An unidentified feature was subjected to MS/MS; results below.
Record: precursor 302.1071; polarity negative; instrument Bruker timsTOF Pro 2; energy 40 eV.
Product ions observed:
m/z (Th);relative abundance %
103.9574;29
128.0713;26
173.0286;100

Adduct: [M-H]-
Precursor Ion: C13H20NO5S-
Fragments: 173.0286 C7H9O3S-, 128.0713 C6H10NO2-, 103.9574 C2O3S-
Formula: C13H21NO5S
Rdbe: 4
Smiles: O=C(O)CC1CCCN1C(=O)CS(=O)(=O)C1CCCC1
